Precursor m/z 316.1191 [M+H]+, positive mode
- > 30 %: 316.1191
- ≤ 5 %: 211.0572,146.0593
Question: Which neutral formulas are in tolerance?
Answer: C11H23Cl2N3O3 (+0.6 ppm), C18H13N5O (-0.6 ppm), C12H20F3NO3S (+0.7 ppm), C8H22N5O4PS (-3.8 ppm), C9H22ClN5O3S (-4.3 ppm); 21 CHNOPSFCl formulas within 5 ppm
Question: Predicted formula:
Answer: C18H13N5O
Question: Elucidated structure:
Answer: n1cccc2c(NC(=O)c3ccc(-n4cccn4)nc3)cccc12
Question: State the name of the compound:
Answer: 6-(1H-pyrazol-1-yl)-N-(5-quinolinyl)nicotinamide
Question: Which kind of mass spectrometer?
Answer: Orbitrap ID-X
Question: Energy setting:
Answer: NCE 20%
